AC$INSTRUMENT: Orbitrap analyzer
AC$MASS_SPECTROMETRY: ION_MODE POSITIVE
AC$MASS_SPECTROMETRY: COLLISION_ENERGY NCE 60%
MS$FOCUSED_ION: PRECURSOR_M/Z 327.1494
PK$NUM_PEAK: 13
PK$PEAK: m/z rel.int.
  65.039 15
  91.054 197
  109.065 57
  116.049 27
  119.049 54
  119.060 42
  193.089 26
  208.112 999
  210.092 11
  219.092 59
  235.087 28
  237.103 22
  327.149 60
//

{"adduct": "[M+H]+", "fragments": "219.092 C15H11N2+, 119.060 C7H7N2+, 91.054 C7H7+", "formula": "C22H18N2O", "groups": "benzene ring; pyrimidine", "smiles": "Cc1cccc(-n2c(-c3ccccc3C)nc3ccccc3c2=O)c1"}
